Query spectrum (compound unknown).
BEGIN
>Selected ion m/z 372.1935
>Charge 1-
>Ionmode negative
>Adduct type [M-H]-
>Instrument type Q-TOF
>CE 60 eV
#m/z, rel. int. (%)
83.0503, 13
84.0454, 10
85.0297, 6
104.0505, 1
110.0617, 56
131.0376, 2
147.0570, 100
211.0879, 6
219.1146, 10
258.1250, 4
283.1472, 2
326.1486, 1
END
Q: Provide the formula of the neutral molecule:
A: C20H27N3O4
Q: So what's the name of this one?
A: ethyl N-[3-(1-cyclopropanecarbonylpiperidine-3-amido)-2-methylphenyl]carbamate
Q: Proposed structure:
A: N1(C(=O)C2CC2)CCCC(C(=O)Nc2cccc(NC(=O)OCC)c2C)C1
